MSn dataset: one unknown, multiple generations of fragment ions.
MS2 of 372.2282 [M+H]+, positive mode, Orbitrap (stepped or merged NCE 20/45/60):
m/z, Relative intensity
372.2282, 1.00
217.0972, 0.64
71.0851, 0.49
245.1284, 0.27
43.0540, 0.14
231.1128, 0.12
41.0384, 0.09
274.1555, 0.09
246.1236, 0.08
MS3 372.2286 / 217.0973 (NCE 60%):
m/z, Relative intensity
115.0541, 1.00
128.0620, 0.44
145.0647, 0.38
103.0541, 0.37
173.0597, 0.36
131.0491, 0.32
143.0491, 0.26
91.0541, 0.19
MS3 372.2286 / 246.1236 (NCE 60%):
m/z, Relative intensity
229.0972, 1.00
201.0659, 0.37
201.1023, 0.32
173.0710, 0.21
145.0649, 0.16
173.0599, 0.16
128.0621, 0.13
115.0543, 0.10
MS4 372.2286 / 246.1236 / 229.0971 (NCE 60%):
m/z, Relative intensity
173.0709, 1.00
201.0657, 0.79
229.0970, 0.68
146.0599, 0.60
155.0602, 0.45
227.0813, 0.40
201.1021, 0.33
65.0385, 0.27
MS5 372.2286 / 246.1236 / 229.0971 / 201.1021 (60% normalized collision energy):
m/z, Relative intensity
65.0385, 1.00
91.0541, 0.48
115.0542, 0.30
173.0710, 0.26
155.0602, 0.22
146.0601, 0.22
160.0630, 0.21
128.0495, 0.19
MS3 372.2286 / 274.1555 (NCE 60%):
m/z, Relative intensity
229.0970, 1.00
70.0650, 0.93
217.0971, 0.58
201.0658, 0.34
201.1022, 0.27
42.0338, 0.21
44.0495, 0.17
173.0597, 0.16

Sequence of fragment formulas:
C21H30N3O3+, minus C9H17NO gives C12H13N2O2+
C21H30N3O3+, minus C8H14O gives C13H16N3O2+, minus H3N gives C13H13N2O2+, minus CO gives C12H13N2O+
C21H30N3O3+, minus C6H10O gives C15H20N3O2+
What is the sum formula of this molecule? C21H29N3O3
Structure, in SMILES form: CCC(CC)C(=O)N1CCCn2nc(-c3ccc(OC)c(OC)c3)cc2C1
What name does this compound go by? 1-[2-(3,4-DIMETHOXYPHENYL)-4H,5H,6H,7H,8H-PYRAZOLO[1,5-A][1,4]DIAZEPIN-5-YL]-2-ETHYLBUTAN-1-ONE
